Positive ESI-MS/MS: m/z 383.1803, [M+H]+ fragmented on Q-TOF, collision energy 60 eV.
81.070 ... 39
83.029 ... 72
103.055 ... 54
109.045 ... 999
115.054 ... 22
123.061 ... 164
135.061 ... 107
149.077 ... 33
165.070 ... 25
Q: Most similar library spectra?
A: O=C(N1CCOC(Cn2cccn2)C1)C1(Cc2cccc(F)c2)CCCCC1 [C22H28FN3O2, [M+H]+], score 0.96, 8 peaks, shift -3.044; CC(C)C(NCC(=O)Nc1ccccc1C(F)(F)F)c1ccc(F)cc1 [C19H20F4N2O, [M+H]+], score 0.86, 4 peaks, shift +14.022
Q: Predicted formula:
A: C19H27FN2O3S
Q: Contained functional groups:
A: amide; sulfonamide; benzene ring; pyrrolidine; aryl fluoride
Q: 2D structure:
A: c1c(F)cccc1CC1(C(=O)N2CCC(NS(C)(=O)=O)C2)CCCCC1
